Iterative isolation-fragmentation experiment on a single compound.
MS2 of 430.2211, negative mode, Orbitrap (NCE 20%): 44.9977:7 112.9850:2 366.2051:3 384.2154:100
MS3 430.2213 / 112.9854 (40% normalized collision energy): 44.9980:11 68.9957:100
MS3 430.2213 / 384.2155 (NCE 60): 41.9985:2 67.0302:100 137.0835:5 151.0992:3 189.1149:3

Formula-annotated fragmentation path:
C20H28N7O4-, minus CH2O2 gives C19H26N7O2-
adduct: [M+HCOO]-
formula: C19H27N7O2
smiles: N(CC1CC(O)CN1c1cc(N(C)C)ncn1)C(=O)C1CC(n2ccnc2)C1
